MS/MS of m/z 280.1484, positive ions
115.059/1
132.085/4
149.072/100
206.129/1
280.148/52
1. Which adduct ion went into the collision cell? [M+H]+
2. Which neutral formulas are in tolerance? C14H21N3OS (+2.1 ppm), C11H19F6N (-3.7 ppm), C12H26NO2PS (-3.8 ppm), C19H18FN (-4.3 ppm); 17 CHNOPSFCl formulas within 10 ppm
3. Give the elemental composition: C14H21N3OS
4. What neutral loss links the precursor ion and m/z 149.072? C6H13NS
5. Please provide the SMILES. C1C(C)SC(C)CN1C(=O)c1[nH]nc2c1CCCC2
6. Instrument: Bruker timsTOF Pro 2
7. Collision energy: 20 eV
8. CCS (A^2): 164.2
